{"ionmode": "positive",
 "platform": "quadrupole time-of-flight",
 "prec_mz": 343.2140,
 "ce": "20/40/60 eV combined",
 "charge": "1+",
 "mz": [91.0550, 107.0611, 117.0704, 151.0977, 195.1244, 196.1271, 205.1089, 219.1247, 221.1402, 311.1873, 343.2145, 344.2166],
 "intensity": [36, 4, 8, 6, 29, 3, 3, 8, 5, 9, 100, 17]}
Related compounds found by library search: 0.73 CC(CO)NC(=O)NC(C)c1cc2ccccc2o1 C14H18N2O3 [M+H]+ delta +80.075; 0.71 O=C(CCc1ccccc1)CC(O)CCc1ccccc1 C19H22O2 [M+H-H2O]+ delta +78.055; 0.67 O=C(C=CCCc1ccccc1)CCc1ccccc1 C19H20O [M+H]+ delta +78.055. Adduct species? [M+H]+. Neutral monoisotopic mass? 342.2056. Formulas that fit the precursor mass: C16H27FN4O3 (0.0 ppm), C18H31ClN2O2 (-2.0 ppm), C19H26N4O2 (+3.4 ppm), C16H27F5N2 (-7.9 ppm); 32 CHNOPSFCl formulas within 10 ppm. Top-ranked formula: C19H26N4O2. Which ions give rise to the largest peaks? 311.1873 C18H23N4O+; 219.1247 C11H15N4O+; 195.1244 C9H15N4O+; 117.0704 C9H9+; 91.0550 C7H7+. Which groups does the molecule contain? methoxy, benzene ring, morpholine, pyrimidine. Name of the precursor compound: N-(1-methoxy-3-phenylpropan-2-yl)-N-methyl-6-(morpholin-4-yl)pyrimidin-4-amine. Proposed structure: COCC(Cc1ccccc1)N(C)c1cc(N2CCOCC2)ncn1.
